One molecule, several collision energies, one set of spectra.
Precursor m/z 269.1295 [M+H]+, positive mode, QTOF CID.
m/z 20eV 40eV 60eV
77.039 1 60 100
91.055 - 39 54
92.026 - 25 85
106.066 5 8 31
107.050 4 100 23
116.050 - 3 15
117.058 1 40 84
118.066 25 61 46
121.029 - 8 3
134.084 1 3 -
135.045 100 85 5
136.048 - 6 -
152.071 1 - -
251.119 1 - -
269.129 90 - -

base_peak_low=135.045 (C8H7O2+); base_peak_high=77.039 (C6H5+)
- Anyone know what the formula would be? C16H16N2O2
- Exam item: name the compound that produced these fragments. 3-methoxy-N-[(1S,2R)-2-(pyridin-3-yl)cyclopropyl]benzamide
- SMILES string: COc1cccc(C(=O)NC2CC2c2cccnc2)c1
